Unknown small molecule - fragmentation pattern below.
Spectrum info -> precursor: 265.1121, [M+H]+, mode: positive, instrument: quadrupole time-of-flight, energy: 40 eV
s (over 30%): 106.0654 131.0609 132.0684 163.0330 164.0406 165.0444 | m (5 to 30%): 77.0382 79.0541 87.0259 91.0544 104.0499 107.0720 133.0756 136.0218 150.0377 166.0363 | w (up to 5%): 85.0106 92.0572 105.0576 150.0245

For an [M+H]+ ion, the uncharged species has mass 265.1121 - 1.0073 = 264.1048 Da.
Even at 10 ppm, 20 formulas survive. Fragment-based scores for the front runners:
C12H16N4OS +1.3 ppm, 80%
C7H11F3N8 -4.0 ppm, 48%
C17H13FN2 -5.5 ppm, 43%
C12H13FN4O2 +9.7 ppm, 38%
Checked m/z 85.0106 again - fits C4H5S+ under C12H16N4OS, nothing fits under C7H11F3N8.
The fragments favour C12H16N4OS (+1.3 ppm; RDBE 7).
Fragment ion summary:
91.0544 C7H7+, loss of C5H10N4OS
87.0259 C4H7S+, loss of C8H10N4O
85.0106 C4H5S+, loss of C8H12N4O
79.0541 C6H7+, loss of C6H10N4OS
77.0382 C6H5+, loss of C6H12N4OS; phenyl
Assign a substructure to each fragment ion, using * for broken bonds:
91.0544 *c1ccc(C)cc1
87.0259 *SCC(*)(C)C
85.0106 *SCC(*)(C)C
79.0541 *c1ccc(*)cc1
Structure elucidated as n1nnn(-c2ccc(C)cc2)c1SCC(C)(C)O; its formula is C12H16N4OS.
